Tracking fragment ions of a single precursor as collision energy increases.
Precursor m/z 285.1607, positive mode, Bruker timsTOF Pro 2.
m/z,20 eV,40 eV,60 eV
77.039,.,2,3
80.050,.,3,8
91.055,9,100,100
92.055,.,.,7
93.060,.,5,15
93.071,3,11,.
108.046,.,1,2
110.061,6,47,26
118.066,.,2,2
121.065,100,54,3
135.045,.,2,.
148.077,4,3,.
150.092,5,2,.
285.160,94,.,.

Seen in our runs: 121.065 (C8H9O+) tops the low-energy scan, 91.055 (C7H7+) tops the high-energy scan.
{"adduct": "[M+H]+", "fragments": "121.065 C8H9O+; 110.061 C6H8NO+; 93.071 C7H9+; 93.060 C6H7N+; 91.055 C7H7+", "formula": "C17H20N2O2", "smiles": "c1(OC)ccccc1CNC1CCOC1c1cccnc1"}
